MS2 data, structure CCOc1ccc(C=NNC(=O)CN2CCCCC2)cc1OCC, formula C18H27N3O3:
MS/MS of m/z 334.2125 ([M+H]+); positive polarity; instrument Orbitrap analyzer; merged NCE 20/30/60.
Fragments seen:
s (above 30% of base peak) | 98.0962, 334.2107
m (5-30%) | 141.1021, 124.0755, 179.1066, 70.0648
w (below 5%) | 162.1024, 69.0695, 163.1102, 176.1182, 123.0437, 55.0540, 96.0805, 135.0915, 151.0752
